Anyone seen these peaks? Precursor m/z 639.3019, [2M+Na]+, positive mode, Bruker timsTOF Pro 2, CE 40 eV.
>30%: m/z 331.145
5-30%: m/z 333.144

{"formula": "C16H24N2O2S"}
